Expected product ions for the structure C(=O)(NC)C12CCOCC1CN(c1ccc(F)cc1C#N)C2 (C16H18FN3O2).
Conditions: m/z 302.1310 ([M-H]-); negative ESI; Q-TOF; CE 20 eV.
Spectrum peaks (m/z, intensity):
#1 m/z: 302.132 Int.: 100 <C16H17FN3O2->
#2 m/z: 215.100 Int.: 89 <C13H12FN2->
#3 m/z: 154.087 Int.: 62 <C8H12NO2->
#4 m/z: 245.110 Int.: 58 <C14H14FN2O->
#5 m/z: 135.036 Int.: 44 <C7H4FN2->
#6 m/z: 227.099 Int.: 23 <C14H12FN2->
#7 m/z: 126.093 Int.: 21 <C7H12NO->
#8 m/z: 97.065 Int.: 6 <C6H9O->
#9 m/z: 139.061 Int.: 4
Ion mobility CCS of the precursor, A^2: 171.8
